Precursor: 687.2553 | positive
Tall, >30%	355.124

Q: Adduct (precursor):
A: [2M+Na]+
Q: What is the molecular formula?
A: C15H19F3N2O3
Q: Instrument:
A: Bruker timsTOF Pro 2
Q: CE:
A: 20 eV
Q: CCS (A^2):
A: 241.6
